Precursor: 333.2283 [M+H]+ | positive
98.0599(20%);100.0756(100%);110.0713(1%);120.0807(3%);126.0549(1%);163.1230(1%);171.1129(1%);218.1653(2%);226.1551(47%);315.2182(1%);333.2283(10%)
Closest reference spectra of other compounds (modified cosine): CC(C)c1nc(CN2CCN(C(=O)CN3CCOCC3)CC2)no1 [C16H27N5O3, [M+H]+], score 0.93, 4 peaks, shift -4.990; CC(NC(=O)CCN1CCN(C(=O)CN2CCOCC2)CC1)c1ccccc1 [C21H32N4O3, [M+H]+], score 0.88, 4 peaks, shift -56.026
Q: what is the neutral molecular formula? C18H28N4O2
What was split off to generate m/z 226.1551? C7H9N
Report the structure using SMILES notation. Cc1cccc(CCN2CCN(C(=O)CN3CCOCC3)CC2)n1
MS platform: Orbitrap ID-X
Energy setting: 30% (normalized)
